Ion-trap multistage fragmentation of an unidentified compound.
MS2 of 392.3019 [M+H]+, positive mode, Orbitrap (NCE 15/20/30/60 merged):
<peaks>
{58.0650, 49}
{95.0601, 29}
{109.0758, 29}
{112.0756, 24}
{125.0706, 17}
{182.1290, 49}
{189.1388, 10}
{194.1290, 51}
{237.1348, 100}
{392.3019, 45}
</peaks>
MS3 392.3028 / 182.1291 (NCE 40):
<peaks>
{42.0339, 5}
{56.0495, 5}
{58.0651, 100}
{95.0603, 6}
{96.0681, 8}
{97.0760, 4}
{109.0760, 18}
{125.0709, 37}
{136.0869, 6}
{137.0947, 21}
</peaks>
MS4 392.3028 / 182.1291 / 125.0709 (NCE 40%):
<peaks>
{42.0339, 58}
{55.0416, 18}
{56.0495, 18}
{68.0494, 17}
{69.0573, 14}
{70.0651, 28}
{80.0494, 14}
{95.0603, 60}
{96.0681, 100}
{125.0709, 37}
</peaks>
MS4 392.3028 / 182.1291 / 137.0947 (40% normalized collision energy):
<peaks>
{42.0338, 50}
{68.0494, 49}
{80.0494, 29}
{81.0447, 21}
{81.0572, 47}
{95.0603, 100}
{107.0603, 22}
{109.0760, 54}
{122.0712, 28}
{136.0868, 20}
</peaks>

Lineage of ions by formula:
C21H38N5O2+, minus C12H22N2O gives C9H16N3O+, minus C3H7N gives C6H9N2O+
C21H38N5O2+, minus C12H22N2O gives C9H16N3O+, minus C2H5O gives C7H11N3+
1. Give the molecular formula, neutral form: C21H37N5O2
2. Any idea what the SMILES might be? CCC1(CC)CCC(NC(=O)NCC2OCCN(C)C2c2cnn(C)c2)CC1
